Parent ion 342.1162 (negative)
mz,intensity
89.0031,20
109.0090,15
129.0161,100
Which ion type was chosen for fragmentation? [M-H]-. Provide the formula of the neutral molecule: C16H19F2NO5. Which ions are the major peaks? 129.0161 C6H3F2O-, 109.0090 C6H2FO-, 89.0031 C6HO-. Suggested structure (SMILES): O=C(O)CC1CN(C(=O)CCCOc2ccc(F)cc2F)CCO1. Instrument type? Bruker timsTOF Pro 2. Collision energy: 60 eV. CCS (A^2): 175.3.
